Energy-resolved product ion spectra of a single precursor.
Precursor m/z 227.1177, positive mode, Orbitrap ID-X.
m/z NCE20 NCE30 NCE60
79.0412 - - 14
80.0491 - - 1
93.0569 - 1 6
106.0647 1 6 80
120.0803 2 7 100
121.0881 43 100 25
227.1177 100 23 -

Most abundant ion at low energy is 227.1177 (C14H15N2O+); at high energy it is 120.0803 (C8H10N+).
adduct	[M+H]+
fragments	121.0881 C8H11N+; 120.0803 C8H10N+; 106.0647 C7H8N+; 79.0412 C5H5N+
formula	C14H14N2O
class	Carbonyl compounds
smiles	CC(C)(C(=O)c1cccnc1)c1cccnc1
name	metyrapone
